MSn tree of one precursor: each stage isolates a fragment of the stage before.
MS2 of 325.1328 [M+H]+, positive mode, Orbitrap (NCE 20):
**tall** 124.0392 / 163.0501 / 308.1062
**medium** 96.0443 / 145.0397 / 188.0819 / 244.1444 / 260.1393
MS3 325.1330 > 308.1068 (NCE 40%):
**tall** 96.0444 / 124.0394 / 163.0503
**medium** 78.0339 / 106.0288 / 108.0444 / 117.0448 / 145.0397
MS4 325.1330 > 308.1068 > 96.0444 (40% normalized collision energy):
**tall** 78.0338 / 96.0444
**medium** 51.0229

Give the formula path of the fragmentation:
C14H21N4O3S+ -(H3N)-> C14H18N3O3S+
FORMULA: C14H20N4O3S
SMILES: CC(C)CCN(C)C(=O)c1nc(S(N)(=O)=O)c2ccccn12
